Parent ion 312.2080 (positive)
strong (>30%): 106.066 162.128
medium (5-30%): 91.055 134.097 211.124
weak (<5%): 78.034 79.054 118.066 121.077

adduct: [M+H]+
formula: C19H25N3O
fragments: 211.124 C14H15N2+; 162.128 C11H16N+; 134.097 C9H12N+; 106.066 C7H8N+; 91.055 C7H7+
diagnostic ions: 91.055 = benzyl/tropylium
groups: amide; tertiary amine; benzene ring; pyridine
smiles: CCN(CC)C(C(=O)NCCc1ccccn1)c1ccccc1
instrument: Bruker timsTOF Pro 2
collision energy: 40 eV
ccs: 174.8
